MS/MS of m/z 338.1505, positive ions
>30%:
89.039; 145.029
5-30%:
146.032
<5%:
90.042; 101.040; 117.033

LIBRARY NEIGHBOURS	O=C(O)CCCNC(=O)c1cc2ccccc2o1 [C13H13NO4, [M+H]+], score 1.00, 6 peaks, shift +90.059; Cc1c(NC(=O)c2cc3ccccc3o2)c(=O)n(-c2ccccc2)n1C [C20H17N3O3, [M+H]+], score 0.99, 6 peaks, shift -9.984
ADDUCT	[M+H]+
NEUTRAL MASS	337.1426
CANDIDATE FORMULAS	C19H19N3O3 (+1.7 ppm), C11H23F4N3O2S (-4.4 ppm), C9H17F6N7 (-5.2 ppm); 48 CHNOPSFCl formulas within 10 ppm
FORMULA	C19H19N3O3
FRAGMENTS	145.029 C9H5O2+, 89.039 C7H5+
RDBE	12
GROUPS	amide; tertiary amine; benzene ring; pyridine; morpholine; furan
SMILES	O=C(Nc1ccc(CN2CCOCC2)cn1)c1cc2ccccc2o1
INSTRUMENT	Bruker timsTOF Pro 2
COLLISION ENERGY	60 eV
CCS	192.0
